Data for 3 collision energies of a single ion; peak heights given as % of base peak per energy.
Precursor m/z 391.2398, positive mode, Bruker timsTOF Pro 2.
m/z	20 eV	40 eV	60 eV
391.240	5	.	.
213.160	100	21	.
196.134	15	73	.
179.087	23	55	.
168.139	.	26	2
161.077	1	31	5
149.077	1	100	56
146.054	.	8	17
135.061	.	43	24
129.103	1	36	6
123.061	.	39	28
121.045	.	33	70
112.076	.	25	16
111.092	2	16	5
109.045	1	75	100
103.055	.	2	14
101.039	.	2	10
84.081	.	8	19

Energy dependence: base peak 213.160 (C11H21N2O2+) at low CE -> 109.045 (C7H6F+) at high CE.
By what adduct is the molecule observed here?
[M+H]+
Note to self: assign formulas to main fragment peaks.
213.160 C11H21N2O2+, 179.087 C11H12FO+, 168.139 C10H18NO+, 161.077 C11H10F+, 149.077 C10H10F+, 146.054 C10H7F+, 135.061 C9H8F+, 129.103 C6H13N2O+
What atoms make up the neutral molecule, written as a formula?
C22H31FN2O3
What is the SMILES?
CC(C)(C)C(=O)N1CCCC(C(=O)NC2(c3ccc(F)cc3)CCOCC2)C1
